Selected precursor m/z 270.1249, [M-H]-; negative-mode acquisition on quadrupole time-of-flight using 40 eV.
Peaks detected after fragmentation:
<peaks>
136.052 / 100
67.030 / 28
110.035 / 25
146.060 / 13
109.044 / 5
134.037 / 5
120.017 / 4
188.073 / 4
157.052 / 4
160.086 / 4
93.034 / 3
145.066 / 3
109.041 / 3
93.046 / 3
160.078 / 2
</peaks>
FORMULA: C15H17N3O2
RDBE: 9
GROUPS: amide, methoxy, benzene ring, pyrazole
SMILES: C1C(NC(=O)c2cc[nH]n2)CC1c1cccc(OC)c1
